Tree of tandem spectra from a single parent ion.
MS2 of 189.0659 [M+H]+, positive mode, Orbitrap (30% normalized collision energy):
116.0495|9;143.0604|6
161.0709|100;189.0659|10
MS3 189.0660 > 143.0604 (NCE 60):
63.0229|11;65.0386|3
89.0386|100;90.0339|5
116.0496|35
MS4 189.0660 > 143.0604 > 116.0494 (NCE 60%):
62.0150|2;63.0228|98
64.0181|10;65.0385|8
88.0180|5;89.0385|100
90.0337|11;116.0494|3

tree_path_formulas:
C10H9N2O2+ -(CH2O2)-> C9H7N2+ -(CHN)-> C8H6N+
What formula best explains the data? C10H8N2O2
Structural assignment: Nc1cc(C(=O)O)nc2ccccc12
